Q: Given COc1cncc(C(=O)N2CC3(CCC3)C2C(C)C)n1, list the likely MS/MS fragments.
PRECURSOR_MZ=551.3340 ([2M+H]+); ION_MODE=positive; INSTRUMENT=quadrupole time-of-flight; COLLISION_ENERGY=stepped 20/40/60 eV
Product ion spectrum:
TALL [>30%]: 123.1172 [C9H15+], 137.0351 [C6H5N2O2+], 166.0621 [C7H8N3O2+], 276.1709 [C15H22N3O2+]. MEDIUM [5-30%]: 81.0701 [C6H9+], 109.0398 [C5H5N2O+], 154.0618 [C6H8N3O2+]. SHORT [<5%]: 79.0542 [C6H7+].
Ion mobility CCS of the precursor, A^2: 235.6
